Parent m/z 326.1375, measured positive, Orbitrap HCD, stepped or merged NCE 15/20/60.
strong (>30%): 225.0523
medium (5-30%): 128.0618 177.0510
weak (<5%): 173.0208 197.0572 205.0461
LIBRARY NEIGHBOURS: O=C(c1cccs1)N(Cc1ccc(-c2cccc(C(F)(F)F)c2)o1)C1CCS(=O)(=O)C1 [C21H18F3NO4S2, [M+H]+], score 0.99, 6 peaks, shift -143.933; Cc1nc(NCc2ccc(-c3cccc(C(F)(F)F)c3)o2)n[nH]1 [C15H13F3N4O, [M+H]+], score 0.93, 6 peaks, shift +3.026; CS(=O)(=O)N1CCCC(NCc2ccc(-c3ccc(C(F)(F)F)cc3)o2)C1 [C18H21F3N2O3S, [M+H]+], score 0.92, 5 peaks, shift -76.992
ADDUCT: [M+H]+
FORMULA: C17H18F3NO2
FRAGMENTS: 225.0523 C12H8F3O+; 177.0510 C11H7F2+; 128.0618 C10H8+
SMILES: FC(F)(F)c1cccc(-c2ccc(CNCC3CCCO3)o2)c1
